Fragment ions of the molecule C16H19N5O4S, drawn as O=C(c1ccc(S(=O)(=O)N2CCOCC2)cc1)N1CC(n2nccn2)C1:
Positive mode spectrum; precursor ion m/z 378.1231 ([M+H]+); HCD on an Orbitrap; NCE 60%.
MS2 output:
mass/charge | I | annotation
----- | ----- | -----
190.0863 | 100.0 | 
105.0331 | 20.1 | C7H5O+
134.0267 | 10.3 | C4H8NO2S+
254.0484 | 8.3 | C11H12NO4S+
91.0539 | 6.2 | 
95.0487 | 4.1 | 
90.0004 | 3.2 | C2H4NOS+
162.0909 | 2.7 | C10H12NO+
97.0099 | 2.6 | 
